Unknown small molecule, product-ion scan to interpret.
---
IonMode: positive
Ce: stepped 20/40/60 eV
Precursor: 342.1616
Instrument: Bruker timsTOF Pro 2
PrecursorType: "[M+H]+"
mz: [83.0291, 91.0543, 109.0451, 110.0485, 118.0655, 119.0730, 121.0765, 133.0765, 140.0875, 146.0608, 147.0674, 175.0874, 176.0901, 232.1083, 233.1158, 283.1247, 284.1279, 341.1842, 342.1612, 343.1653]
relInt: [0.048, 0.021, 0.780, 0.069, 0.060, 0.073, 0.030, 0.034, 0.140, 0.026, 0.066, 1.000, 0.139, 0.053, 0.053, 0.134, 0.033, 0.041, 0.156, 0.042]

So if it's [M+H]+, the molecule itself is 342.1616 - 1.0073 = 341.1543 Da.
Within 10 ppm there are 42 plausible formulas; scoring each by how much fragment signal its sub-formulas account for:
C10H22F2N7O2P +0.8 ppm, 90%
C19H20FN3O2 +1.1 ppm, 89%
C9H18F3N9O2 +2.3 ppm, 89%
C14H21ClFN7 +3.6 ppm, 91%
No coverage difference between C19H20FN3O2 and C14H21ClFN7 was observed; formula = C19H20FN3O2 (+1.1 ppm, RDBE 11).
With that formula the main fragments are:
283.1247 C17H16FN2O+, loss of C2H5NO
233.1158 C12H15N3O2+, loss of C7H6F
232.1083 C12H14N3O2+, loss of C7H7F
147.0674 C9H9NO+, loss of C10H12FN2O
140.0875 C8H11FN+, loss of C11H10N2O2
133.0765 C8H9N2+, loss of C11H12FNO2
119.0730 C8H9N+, loss of C11H12FN2O2
118.0655 C8H8N+, loss of C11H13FN2O2
109.0451 C7H6F+, loss of C12H15N3O2; fluorobenzyl
Interpreted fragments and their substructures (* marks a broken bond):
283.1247 *Cc1ccc(NCC(=O)N(C)Cc2ccc(F)cc2)cc1*
233.1158 *N(C)C(=O)CNc1ccc2c(c1)NC(=O)CC2
232.1083 *N(C)C(=O)CNc1ccc2c(c1)NC(=O)CC2
147.0674 *c1ccc2c(c1)NC(=O)CC2
Answer: C19H20FN3O2, CN(Cc1ccc(F)cc1)C(=O)CNc1ccc2c(c1)NC(=O)CC2
